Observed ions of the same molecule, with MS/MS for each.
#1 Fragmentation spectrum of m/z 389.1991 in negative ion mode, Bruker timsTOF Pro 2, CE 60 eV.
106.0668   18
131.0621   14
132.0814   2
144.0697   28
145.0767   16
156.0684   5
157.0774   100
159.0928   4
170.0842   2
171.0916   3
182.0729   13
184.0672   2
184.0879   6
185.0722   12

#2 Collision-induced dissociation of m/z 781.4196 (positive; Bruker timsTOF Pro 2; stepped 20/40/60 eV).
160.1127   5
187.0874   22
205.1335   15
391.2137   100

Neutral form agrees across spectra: 390.2064 from 389.1991 as [M-H]-, 390.2062 from 781.4196 as [2M+H]+.
{"formula": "C23H26N4O2", "fragments": "from the [M-H]- precursor, 157.0774 C10H9N2-, 145.0767 C9H9N2-, 144.0697 C9H8N2-, 131.0621 C8H7N2-, 106.0668 C7H8N-", "smiles": "N(C(=O)CCc1nc2c(C)cccc2[nH]1)C1CCCN(c2ccc(C)cc2)C1=O"}
